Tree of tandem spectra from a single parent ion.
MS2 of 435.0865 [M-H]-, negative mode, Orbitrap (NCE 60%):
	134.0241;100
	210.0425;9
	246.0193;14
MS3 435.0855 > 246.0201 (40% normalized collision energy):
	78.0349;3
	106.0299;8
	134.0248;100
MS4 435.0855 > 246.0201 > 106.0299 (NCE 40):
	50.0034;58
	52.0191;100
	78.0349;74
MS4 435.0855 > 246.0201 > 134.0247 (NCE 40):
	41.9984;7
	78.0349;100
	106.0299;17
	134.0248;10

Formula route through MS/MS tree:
C22H16ClN4O4- -(C7H12ClN3O)-> C15H4NO3- -(C9O2)-> C6H4NO-
C22H16ClN4O4- -(C7H12ClN3O)-> C15H4NO3- -(C8O)-> C7H4NO2-
Formula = C22H17ClN4O4
Smiles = COc1ccc(-c2nnc(COc3ccc(NC(=O)c4cccnc4Cl)cc3)o2)cc1
Name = 2-CHLORO-N-(4-{[5-(4-METHOXYPHENYL)-1,3,4-OXADIAZOL-2-YL]METHOXY}PHENYL)PYRIDINE-3-CARBOXAMIDE
